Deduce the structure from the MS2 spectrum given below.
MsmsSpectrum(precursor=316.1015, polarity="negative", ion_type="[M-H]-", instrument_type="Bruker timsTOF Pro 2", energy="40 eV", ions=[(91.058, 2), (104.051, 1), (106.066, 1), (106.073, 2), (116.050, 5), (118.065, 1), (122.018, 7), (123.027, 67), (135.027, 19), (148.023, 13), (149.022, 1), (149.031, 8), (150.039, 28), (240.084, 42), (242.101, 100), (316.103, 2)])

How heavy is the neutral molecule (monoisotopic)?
317.1086
Elemental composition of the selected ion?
C17H18NO3S-
Give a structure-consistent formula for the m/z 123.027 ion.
C7H7S-
Formula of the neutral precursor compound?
C17H19NO3S
Functional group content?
carboxylic acid; alcohol; tertiary amine; benzene ring; pyrrolidine; thiophene
Structure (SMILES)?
c1(C(=O)O)cccc(CN2CC(CO)C(c3ccsc3)C2)c1
Molecule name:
3-{[(3S,4R)-3-(hydroxymethyl)-4-(thiophen-3-yl)pyrrolidin-1-yl]methyl}benzoic acid
